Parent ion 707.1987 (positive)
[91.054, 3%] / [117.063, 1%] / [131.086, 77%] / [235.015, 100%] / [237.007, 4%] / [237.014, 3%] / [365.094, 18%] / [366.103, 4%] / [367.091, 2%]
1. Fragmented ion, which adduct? [2M+Na]+
2. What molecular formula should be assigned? C18H18N2O3S
3. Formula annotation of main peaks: 235.015 C8H8N2NaO3S+; 131.086 C10H11+
4. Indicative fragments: 91.054 = benzyl/tropylium
5. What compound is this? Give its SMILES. CC1Cc2ccccc2C1NS(=O)(=O)Cc1noc2ccccc12
6. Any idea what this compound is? 1-(1,2-benzoxazol-3-yl)-N-(2-methyl-2,3-dihydro-1H-inden-1-yl)methanesulfonamide
7. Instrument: Bruker timsTOF Pro 2
8. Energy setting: 60 eV
9. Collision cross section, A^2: 252.4
